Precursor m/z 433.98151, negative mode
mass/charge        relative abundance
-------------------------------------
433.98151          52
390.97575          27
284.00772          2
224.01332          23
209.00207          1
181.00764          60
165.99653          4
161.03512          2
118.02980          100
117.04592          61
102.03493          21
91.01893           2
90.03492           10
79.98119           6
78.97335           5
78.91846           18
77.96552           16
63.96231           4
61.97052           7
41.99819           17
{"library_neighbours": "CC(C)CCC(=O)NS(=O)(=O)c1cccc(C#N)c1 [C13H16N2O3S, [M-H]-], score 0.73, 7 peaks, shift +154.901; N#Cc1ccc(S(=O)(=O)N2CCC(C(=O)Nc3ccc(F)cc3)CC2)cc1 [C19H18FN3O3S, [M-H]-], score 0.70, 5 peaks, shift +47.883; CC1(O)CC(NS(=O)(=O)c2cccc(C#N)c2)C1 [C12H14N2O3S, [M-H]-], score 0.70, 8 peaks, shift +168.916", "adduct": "[M-H]-", "neutral_mass": "434.9888", "formula": "C17H14BrN3O4S", "fragments": "224.01332 C8H6N3O3S-; 181.00764 C7H5N2O2S-; 117.04592 C7H5N2-; 79.98119 H2NO2S-; 78.91846 Br-; 77.96552 NO2S-; 61.97052 NOS-; 41.99819 CNO-", "smiles": "Cc1cc(Br)ccc1CC(=O)NS(=O)(=O)c1cccc(-c2nnco2)c1", "instrument": "Orbitrap ID-X, MSn scans merged into one pseudo-MS2", "collision_energy": "stepped or merged NCE 20/40/45/60"}
